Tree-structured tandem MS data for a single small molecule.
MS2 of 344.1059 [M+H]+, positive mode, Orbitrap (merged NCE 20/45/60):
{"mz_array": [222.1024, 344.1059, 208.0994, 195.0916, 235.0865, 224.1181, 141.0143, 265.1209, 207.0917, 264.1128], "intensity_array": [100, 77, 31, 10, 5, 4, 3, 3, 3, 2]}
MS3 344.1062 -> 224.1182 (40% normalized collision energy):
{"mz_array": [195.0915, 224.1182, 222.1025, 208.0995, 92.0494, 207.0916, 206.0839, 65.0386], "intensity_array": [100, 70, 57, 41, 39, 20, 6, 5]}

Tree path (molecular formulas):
C17H18N3O3S+ -(C3H4O3S)-> C14H14N3+
Neutral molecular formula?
C17H17N3O3S
Elucidated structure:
CS(=O)(=O)CC(=O)NCc1ccc(-n2cnc3ccccc32)cc1
